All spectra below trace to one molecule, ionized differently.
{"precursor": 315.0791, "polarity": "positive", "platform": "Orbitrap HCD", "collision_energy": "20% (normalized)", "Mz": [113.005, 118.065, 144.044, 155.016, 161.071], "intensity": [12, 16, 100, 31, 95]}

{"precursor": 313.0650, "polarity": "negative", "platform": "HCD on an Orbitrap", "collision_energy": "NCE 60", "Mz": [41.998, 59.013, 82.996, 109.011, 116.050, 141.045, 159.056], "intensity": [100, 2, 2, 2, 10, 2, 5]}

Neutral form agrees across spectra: 314.0718 from 315.0791 as [M+H]+; 314.0723 from 313.0650 as [M-H]-.
Which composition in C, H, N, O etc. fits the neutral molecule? C16H14N2O3S. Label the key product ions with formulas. from the [M-H]- precursor, 159.056 C9H7N2O-, 116.050 C8H6N-, 41.998 CNO-. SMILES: O=C(O)CC(NC(=O)c1ccc2cc[nH]c2c1)c1cccs1.
